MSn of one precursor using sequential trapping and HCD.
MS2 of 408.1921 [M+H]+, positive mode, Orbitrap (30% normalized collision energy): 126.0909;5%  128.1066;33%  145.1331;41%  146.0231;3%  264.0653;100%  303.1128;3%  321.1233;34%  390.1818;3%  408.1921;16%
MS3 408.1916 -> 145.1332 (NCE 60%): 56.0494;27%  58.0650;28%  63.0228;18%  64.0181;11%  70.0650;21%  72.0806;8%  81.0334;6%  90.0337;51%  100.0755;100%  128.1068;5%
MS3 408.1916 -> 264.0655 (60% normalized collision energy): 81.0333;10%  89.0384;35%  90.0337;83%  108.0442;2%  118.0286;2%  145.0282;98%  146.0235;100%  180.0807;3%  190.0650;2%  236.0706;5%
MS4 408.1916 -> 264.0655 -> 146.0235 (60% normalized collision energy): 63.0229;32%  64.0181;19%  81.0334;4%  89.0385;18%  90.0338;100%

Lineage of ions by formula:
C23H26N3O4+ -(C16H9NO3)-> C7H17N2O+
C23H26N3O4+ -(C7H16N2O)-> C16H10NO3+ -(C8H6O)-> C8H4NO2+
1. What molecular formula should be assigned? C23H25N3O4
2. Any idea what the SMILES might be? O=C(Nc1ccccc1C(=O)NCCCN1CCOCC1)c1cc2ccccc2o1
